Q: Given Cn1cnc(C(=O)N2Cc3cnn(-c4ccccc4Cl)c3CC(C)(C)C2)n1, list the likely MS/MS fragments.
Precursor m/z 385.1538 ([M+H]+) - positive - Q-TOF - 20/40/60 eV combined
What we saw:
[110.0357,0.13]
[143.0739,0.31]
[155.0616,0.08]
[169.0771,0.12]
[170.0848,0.99]
[205.0536,0.75]
[259.1007,0.06]
[385.1542,1.00]
Collision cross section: 188.8
